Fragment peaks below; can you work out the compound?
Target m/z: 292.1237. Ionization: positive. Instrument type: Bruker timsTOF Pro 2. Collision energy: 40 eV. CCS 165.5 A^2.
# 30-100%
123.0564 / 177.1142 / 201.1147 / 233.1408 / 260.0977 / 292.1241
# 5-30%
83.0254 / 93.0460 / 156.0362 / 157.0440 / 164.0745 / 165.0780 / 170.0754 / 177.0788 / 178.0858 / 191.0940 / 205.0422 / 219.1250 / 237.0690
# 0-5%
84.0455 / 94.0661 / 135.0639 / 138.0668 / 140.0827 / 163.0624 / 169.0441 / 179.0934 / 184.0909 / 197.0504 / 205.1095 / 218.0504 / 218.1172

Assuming [M+H]+, what neutral mass results? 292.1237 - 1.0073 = 291.1164 Da.
Within 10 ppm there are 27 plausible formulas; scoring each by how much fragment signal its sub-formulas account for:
C8H20F2N3O4P +1.6 ppm, 34%
C13H17N5OS +3.6 ppm, 74%
C12H19ClFN3O2 +4.9 ppm, 37%
C11H19FN3O3P +5.6 ppm, 36%
C7H17ClF3N7 -7.5 ppm, 30%
Going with C13H17N5OS here - most fragments fit it, +3.6 ppm off, RDBE 8.
Top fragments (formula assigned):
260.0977 C12H14N5S+, loss of methanol (CH4O)
237.0690 C9H11N5OS+, loss of C4H7
218.0504 C9H8N5S+, loss of C4H10O
170.0754 C7H12N3S+, loss of C6H6N2O
157.0440 C6H9N2OS+, loss of C7H9N3
123.0564 C6H7N2O+, loss of C7H11N3S
93.0460 C5H5N2+, loss of C8H13N3OS
Possible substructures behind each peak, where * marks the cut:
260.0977 *c1cc(C)nc(Sc2nnc3n2CCCCC3)n1
170.0754 *Sc1nnc2n1CCCCC2
157.0440 *Sc1nc(C)cc(OC)n1
123.0564 *c1nc(C)cc(OC)n1
Final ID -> COc1cc(C)nc(Sc2nnc3n2CCCCC3)n1 | C13H17N5OS
Heads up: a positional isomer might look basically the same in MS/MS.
